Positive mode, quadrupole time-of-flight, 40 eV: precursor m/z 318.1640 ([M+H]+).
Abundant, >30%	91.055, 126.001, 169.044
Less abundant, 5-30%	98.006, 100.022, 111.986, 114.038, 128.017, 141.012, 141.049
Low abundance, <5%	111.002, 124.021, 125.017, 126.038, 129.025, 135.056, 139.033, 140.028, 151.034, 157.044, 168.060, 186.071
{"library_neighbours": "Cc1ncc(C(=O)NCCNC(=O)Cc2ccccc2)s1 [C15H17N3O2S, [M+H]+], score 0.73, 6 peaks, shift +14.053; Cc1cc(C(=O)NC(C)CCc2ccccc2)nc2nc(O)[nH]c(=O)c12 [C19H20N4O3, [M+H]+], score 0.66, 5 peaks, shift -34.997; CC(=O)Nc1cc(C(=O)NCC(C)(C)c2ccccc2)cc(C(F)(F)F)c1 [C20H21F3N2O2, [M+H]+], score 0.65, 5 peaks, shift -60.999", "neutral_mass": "317.1562", "formula": "C17H23N3OS", "fragments": "169.044 C7H9N2OS+; 126.001 C5H4NOS+; 91.055 C7H7+", "smiles": "CCC(Cc1ccccc1)N(CC)C(=O)c1csc(CN)n1"}
